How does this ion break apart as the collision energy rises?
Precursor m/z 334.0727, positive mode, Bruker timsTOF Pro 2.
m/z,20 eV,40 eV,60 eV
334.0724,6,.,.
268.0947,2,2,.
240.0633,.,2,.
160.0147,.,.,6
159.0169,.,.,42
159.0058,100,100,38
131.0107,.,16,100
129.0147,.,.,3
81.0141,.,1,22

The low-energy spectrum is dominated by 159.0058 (C7H2F3O+), the high-energy spectrum by 131.0107 (C6H2F3+).
1. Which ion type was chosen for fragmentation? [M+H]+
2. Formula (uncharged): C14H14F3NO3S
3. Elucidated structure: O=C(c1cc(F)c(F)c(F)c1)N(C1CC1)C1CCS(=O)(=O)C1
